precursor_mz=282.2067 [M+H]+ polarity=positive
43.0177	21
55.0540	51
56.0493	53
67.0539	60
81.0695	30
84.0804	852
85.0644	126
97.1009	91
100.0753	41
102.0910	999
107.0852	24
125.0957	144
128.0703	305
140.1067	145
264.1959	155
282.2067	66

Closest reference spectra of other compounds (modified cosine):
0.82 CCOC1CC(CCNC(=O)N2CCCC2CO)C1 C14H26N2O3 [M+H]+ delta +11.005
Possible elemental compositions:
C16H27NO3 (+1.2 ppm), C9H27N7OS (-1.3 ppm), C14H29F2NS (+1.9 ppm), C13H28FNO4 (-2.9 ppm), C11H28ClN5O (+4.2 ppm); 6 CHNOPSFCl formulas within 5 ppm
Empirical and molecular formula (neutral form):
C16H27NO3
rdbe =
4
Ontology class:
N-acylpyrrolidines
Biosynthetic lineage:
Alkaloids > Ornithine alkaloids
What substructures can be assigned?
amide; ketone; alcohol; pyrrolidine
Tentative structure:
CC=CCCCCC(=O)C(C)C(=O)N1CCCC1CO
What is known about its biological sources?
Penicillium citrinum
Instrument:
Orbitrap ID-X
Energy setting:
NCE 30
